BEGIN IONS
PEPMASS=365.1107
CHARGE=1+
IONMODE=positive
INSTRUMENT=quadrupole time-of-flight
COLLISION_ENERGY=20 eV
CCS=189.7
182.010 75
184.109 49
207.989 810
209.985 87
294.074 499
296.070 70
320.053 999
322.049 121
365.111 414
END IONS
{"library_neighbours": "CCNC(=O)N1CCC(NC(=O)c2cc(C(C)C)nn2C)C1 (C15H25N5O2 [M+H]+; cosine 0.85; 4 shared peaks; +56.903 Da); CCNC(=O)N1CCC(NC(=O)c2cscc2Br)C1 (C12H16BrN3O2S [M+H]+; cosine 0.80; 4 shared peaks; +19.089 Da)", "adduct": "[M+H]+", "neutral_mass": "364.1028", "formula": "C16H20N4O2S2", "fragments": "320.053 C14H14N3O2S2+; 294.074 C13H16N3OS2+; 207.989 C9H6NOS2+", "smiles": "CCNC(=O)N1CCC(NC(=O)c2sc(-c3ccsc3)nc2C)C1"}
